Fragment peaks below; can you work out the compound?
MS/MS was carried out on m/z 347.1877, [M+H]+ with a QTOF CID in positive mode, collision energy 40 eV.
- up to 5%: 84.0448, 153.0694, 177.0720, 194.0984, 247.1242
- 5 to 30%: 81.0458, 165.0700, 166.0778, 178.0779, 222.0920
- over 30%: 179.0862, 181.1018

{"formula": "C21H22N4O", "smiles": "O=C(NCc1ccccc1-c1ccc(Cn2ccnc2)cc1)N1CCC1"}
